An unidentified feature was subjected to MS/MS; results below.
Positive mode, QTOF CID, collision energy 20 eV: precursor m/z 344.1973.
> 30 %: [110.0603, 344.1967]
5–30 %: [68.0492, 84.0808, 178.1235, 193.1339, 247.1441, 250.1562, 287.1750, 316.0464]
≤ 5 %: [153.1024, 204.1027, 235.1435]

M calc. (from [M+H]+): 344.1973 - 1.0073 = 343.1900 Da
10 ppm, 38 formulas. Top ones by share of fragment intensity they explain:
C12H25N9OS -0.7 ppm, 96%
C19H25N3O3 +1.3 ppm, 96%
C14H26ClN7O +3.8 ppm, 96%
C13H26N7O2P +4.3 ppm, 96%
Rather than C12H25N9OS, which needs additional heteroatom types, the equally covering C19H25N3O3 is selected (+1.3 ppm, RDBE 9).
Fragment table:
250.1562 C13H20N3O2+, loss of C6H6O
247.1441 C14H19N2O2+, loss of C5H7NO
193.1339 C11H17N2O+, loss of C8H9NO2
178.1235 C11H16NO+, loss of C8H10N2O2
110.0603 C6H8NO+, loss of C13H18N2O2
84.0808 C5H10N+, loss of C14H16N2O3
68.0492 C4H6N+, loss of C15H20N2O3
Fragment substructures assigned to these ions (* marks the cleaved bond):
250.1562 *C1CCCC1NC(=O)N(C)Cc1c(C)noc1C
247.1441 *CN(C)C(=O)NC1CCCC1Oc1ccccc1
178.1235 *NC1CCCC1Oc1ccccc1
110.0603 *Cc1c(C)noc1C
Compound: Cc1noc(C)c1CN(C)C(=O)NC1CCCC1Oc1ccccc1; Formula: C19H25N3O3
